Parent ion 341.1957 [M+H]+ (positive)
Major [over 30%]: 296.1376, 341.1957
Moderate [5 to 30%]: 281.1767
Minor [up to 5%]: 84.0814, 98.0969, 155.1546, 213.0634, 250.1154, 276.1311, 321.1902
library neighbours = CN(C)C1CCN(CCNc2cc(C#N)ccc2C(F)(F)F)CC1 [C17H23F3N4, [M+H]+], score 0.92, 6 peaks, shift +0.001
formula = C17H23F3N4
neutral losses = FH (hydrogen fluoride) to 321.1902; C2H7N (dimethylamine or ethylamine) to 296.1376
smiles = CN(C)C1CCN(CCNc2ccc(C(F)(F)F)c(C#N)c2)CC1
instrument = Bruker timsTOF Pro 2
collision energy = 20 eV
ccs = 173.3
